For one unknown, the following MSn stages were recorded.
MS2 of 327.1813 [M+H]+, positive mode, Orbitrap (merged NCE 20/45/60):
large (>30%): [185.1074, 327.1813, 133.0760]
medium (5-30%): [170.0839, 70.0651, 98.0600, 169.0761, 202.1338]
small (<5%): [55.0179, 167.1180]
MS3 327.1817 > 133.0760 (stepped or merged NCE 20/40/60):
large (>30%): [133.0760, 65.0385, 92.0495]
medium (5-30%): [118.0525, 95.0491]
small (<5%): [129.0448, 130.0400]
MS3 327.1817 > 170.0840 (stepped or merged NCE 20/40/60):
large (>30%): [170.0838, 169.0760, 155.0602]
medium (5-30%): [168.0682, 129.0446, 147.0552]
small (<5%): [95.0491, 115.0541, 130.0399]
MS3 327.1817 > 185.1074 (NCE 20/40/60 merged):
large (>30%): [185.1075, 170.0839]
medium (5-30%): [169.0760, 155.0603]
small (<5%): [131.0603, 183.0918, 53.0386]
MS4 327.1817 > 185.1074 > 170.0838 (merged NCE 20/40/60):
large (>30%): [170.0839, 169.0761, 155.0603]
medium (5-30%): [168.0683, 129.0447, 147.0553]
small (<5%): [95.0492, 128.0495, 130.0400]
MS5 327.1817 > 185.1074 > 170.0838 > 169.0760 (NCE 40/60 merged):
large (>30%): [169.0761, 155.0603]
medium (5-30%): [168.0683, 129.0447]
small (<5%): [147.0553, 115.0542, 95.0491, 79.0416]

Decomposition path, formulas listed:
C18H23N4O2+ -(C10H14N2O2)-> C8H9N2+
C18H23N4O2+ -(C7H13N2O2)-> C11H10N2+
C18H23N4O2+ -(C6H10N2O2)-> C12H13N2+ -(CH3)-> C11H10N2+ -(H)-> C11H9N2+
- Molecular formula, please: C18H22N4O2
- What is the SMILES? Cn1c(C2CCCN2C(=O)C2CCCC(=O)N2)nc2ccccc21
- What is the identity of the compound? (6R)-6-[2-(1-methyl-1H-1,3-benzodiazol-2-yl)pyrrolidine-1-carbonyl]piperidin-2-one
